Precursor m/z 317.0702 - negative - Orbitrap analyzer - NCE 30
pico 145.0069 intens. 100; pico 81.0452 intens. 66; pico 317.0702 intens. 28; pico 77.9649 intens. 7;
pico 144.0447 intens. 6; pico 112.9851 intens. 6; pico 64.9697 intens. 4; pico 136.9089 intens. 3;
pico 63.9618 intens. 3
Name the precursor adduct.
[M-H]-
Neutral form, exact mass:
318.0787
Which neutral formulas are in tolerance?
C8H17Cl2FN6O2 (+0.2 ppm), C9H21Cl2N4O2P (-1.4 ppm), C14H14N4O3S (-3.7 ppm); 35 CHNOPSFCl formulas within 5 ppm
What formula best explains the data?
C14H14N4O3S
Formula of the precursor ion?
C14H13N4O3S-
Functional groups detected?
sulfonamide; pyridine; furan; pyrazole
Structure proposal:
Cn1cc(S(=O)(=O)NCc2cccnc2-c2ccco2)cn1
